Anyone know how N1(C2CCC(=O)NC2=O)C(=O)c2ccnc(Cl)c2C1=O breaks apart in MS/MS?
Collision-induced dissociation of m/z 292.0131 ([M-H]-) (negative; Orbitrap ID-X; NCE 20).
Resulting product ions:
292.012 999 C12H7ClN3O4-
180.980 812 C7H2ClN2O2-
194.996 112 C8H4ClN2O2-
41.998 72 CNO-
219.991 68 C9H3ClN3O2-
